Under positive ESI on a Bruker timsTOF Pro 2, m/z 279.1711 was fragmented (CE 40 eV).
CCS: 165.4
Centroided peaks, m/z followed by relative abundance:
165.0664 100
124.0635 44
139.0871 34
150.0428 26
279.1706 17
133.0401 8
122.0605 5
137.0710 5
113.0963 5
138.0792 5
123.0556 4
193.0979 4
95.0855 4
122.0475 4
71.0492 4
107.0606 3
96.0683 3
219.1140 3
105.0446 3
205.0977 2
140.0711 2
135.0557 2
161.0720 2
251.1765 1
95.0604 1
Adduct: [M+H]+
Formula: C15H22N2O3
Groups: amide, methoxy, pyridine
Smiles: CCC1OCCCC1C(=O)Nc1ccc(OC)nc1C
Name: 2-ethyl-N-(6-methoxy-2-methylpyridin-3-yl)oxane-3-carboxamide
